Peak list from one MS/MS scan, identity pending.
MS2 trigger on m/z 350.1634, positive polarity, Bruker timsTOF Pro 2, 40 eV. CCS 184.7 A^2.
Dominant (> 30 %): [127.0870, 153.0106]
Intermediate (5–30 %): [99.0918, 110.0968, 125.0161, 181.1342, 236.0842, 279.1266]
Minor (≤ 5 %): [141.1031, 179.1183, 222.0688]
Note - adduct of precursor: [M+H]+
Which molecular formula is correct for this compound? C18H24ClN3O2
Canonical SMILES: Cc1c(Cl)cccc1C(=O)NC1CCN(C2CCN(C)C2=O)CC1
